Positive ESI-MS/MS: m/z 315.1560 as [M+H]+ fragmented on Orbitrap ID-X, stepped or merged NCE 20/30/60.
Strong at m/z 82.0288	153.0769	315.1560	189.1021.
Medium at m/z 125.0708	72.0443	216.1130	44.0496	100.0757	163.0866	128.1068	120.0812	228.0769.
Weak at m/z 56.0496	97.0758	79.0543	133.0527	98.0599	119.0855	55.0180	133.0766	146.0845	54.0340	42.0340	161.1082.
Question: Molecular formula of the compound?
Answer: C15H18N6O2
Question: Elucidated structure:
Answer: Cc1nn(CCNC(=O)c2cn(C)nn2)c(C)c1-c1ccco1
